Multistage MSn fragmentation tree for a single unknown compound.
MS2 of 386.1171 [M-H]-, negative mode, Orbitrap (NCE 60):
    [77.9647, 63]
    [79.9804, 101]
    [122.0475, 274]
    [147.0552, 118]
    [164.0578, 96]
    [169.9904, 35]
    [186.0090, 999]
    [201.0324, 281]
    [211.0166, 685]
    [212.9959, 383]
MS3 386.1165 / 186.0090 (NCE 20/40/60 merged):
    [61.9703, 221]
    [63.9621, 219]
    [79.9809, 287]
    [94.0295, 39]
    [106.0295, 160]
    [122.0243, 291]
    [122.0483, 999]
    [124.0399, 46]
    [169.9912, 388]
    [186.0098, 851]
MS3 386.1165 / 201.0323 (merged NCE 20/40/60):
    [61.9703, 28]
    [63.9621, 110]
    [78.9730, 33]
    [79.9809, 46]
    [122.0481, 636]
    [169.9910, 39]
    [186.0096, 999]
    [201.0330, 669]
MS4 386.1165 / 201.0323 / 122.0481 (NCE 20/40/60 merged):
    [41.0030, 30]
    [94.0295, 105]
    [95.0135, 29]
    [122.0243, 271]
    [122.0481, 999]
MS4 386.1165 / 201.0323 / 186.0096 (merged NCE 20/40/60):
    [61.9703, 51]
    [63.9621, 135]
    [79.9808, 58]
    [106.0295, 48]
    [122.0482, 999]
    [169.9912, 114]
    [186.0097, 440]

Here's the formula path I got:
C19H20N3O4S-, minus C12H11NO gives C7H9N2O3S-, minus CH3 gives C6H6N2O3S-
1. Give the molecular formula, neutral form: C19H21N3O4S
2. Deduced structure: COc1ccc(S(=O)(=O)NCCc2c[nH]c3ccccc23)cc1NC(C)=O
